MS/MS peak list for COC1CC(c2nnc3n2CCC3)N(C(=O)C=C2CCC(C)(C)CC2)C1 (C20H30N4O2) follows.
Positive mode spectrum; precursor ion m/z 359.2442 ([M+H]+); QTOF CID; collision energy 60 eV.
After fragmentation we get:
110.0719 → 100
81.0704 → 29
151.1123 → 21
107.0860 → 19
123.1176 → 8
82.0402 → 6
91.0545 → 6
79.0547 → 5
109.1016 → 5
100.0762 → 4
95.0858 → 4
81.0337 → 4
105.0704 → 4
68.0495 → 2
